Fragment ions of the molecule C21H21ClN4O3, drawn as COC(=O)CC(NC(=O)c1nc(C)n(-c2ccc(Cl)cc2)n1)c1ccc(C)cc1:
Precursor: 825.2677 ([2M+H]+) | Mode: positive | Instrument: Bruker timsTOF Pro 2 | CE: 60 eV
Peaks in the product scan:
BIG PEAKS: 237.055	135.081 [C9H11O+]	220.027 [C10H7ClN3O+] | MID-SIZE PEAKS: 177.091 [C11H13O2+]	145.066 [C10H9O+]
